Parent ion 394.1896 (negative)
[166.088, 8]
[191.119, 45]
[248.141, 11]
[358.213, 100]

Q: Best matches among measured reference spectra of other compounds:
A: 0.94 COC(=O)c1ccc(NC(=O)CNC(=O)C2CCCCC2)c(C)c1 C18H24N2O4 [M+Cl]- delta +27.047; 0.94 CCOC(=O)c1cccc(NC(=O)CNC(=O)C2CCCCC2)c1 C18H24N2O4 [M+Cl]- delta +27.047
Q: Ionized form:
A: [M+Cl]-
Q: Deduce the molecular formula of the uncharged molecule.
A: C20H29N3O3
Q: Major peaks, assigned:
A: 358.213 C20H28N3O3-; 248.141 C13H18N3O2-; 191.119 C11H15N2O-
Q: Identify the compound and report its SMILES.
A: CCN(CC)C(=O)c1cccc(NC(=O)CNC(=O)C2CCCCC2)c1
Q: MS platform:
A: Bruker timsTOF Pro 2
Q: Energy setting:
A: stepped 20/40/60 eV
Q: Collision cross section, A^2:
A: 278.1
